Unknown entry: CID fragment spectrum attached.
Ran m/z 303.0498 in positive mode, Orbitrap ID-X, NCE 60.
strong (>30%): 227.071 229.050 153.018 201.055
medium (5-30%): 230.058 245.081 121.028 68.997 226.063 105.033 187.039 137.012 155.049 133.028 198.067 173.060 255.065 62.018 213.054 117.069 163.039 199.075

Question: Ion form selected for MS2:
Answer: [M+H]+
Question: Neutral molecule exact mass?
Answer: 302.0427
Question: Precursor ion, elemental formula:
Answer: C15H11O7+
Question: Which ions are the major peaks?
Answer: 229.050 C13H9O4+, 227.071 C14H11O3+, 153.018 C7H5O4+
Question: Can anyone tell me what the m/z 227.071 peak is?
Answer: C14H11O3+
Question: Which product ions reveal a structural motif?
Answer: 163.039 = caffeoyl acylium, 105.033 = benzoyl
Question: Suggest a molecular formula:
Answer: C15H10O7
Question: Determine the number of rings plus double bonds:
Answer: 11
Question: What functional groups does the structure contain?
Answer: ketone, phenol, benzene ring
Question: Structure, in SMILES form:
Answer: c12cc(O)cc(O)c1C(=O)C(=Cc1cc(O)c(O)c(O)c1)O2
Question: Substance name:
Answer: Bracteatin
Question: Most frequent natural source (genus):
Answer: Ophiorrhiza
